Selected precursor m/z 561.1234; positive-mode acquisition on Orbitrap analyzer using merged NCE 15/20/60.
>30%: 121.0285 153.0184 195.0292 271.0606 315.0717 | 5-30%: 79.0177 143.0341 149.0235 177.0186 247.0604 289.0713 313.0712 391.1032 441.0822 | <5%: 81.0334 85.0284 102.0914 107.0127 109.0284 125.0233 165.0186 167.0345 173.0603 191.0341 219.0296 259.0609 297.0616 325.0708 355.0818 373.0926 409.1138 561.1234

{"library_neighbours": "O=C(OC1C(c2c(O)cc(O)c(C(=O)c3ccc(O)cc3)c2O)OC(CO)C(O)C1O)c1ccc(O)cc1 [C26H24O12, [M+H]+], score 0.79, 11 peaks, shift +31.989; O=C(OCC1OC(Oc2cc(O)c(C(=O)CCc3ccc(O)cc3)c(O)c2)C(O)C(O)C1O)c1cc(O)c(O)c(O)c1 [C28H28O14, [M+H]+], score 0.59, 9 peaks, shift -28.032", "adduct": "[M+H]+", "candidate_formulas": "C26H24O14 (-0.9 ppm), C25H28Cl2F6OS (+3.4 ppm), C23H31Cl2N4O4PS (-3.5 ppm); 405 CHNOPSFCl formulas within 5 ppm", "formula": "C26H24O14", "fragments": "315.0717 C13H15O9+, 271.0606 C15H11O5+, 153.0184 C7H5O4+", "class": "Carbohydrates and carbohydrate conjugates", "smiles": "O=C(OC1C(c2c(O)cc(O)c(C(=O)c3ccc(O)cc3)c2O)OC(CO)C(O)C1O)c1cc(O)c(O)c(O)c1"}
